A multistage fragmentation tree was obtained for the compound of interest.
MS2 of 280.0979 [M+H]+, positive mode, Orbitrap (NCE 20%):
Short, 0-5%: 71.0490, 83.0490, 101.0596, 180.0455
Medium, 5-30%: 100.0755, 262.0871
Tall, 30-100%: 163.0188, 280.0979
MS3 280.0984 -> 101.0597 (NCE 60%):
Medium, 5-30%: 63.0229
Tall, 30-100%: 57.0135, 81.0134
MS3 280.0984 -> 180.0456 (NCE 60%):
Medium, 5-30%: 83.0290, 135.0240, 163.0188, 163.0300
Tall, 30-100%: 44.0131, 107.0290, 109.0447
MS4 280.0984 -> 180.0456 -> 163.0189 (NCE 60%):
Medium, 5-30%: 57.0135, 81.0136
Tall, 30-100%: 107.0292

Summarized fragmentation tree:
C14H15FNO4+ -(C9H6FNO2)-> C5H9O2+
C14H15FNO4+ -(C5H8O2)-> C9H7FNO2+ -(H3N)-> C9H4FO2+
Formula	C14H14FNO4
Smiles	C1OCCC1(CO)NC(=O)c1cc(F)cc2ccoc12
